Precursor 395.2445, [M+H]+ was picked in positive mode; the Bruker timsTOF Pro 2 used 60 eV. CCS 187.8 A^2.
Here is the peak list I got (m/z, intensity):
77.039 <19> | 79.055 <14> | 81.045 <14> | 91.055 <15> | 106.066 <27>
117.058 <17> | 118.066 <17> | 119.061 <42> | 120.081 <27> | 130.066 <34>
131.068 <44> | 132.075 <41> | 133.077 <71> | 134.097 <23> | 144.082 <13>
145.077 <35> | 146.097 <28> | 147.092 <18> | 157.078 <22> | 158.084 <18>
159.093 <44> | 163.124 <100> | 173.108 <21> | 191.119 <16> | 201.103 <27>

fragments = 163.124 C10H15N2+, 159.093 C10H11N2+, 133.077 C8H9N2+
formula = C23H30N4O2
rdbe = 11
smiles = COCCn1nccc1C12CCC(C1)C2C(=O)N1CCC(c2cccnc2)CC1
